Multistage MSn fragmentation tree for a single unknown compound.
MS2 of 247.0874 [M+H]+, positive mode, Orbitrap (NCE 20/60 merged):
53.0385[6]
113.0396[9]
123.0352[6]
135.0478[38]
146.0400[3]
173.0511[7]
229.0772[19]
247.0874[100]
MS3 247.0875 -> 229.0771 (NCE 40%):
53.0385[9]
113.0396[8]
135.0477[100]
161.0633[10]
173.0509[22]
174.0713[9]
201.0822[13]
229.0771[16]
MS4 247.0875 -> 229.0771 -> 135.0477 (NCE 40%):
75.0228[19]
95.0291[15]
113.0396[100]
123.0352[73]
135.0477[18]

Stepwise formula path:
C13H12FN2O2+ -(H2O)-> C13H10FN2O+
formula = C13H11FN2O2
smiles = C1Cc2c(C(=O)O)nn(-c3cccc(F)c3)c2C1
